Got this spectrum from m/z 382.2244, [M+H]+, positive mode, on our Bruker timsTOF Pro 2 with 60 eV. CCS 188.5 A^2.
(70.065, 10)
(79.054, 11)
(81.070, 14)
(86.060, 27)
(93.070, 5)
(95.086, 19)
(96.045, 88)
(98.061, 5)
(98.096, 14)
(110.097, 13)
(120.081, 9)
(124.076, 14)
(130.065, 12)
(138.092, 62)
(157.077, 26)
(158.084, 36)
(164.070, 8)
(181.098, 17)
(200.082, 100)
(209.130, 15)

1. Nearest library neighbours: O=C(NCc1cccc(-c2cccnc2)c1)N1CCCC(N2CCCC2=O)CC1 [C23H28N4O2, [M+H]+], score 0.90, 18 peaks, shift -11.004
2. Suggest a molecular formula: C21H27N5O2
3. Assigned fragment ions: 200.082 C11H10N3O+; 138.092 C8H12NO+; 96.045 C5H6NO+
4. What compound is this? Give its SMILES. O=C(NCc1cccc(-n2ccnc2)c1)N1CCCC(N2CCCC2=O)CC1
